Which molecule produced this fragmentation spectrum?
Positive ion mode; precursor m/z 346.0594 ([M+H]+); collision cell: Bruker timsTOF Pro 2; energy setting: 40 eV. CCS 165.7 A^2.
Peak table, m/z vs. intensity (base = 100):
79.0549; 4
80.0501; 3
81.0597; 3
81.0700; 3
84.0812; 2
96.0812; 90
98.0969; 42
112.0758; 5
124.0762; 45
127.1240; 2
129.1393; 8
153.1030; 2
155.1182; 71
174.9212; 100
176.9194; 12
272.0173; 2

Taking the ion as [M+H]+, the neutral mass is 346.0594 - 1.0073 = 345.0521 Da.
Elemental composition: C13H20BrN3OS, +3.1 ppm, RDBE 5.
Assigned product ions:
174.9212 C5H4BrS+, loss of C8H17N3O
155.1182 C8H15N2O+, loss of C5H6BrNS
129.1393 C7H17N2+, loss of C6H4BrNOS
124.0762 C7H10NO+, loss of C6H11BrN2S
112.0758 C6H10NO+, loss of C7H11BrN2S
98.0969 C6H12N+, loss of C7H9BrN2OS
96.0812 C6H10N+, loss of C7H11BrN2OS
Solution: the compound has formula C13H20BrN3OS and SMILES C(NC(=O)N1CCCC(CNC)C1)c1ccsc1Br.
